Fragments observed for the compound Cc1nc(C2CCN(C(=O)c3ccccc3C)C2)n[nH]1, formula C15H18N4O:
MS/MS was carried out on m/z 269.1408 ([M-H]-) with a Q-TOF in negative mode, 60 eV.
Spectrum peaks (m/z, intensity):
peak_mz	intensity
122.072	1.00
108.055	0.26
96.055	0.13
92.050	0.07
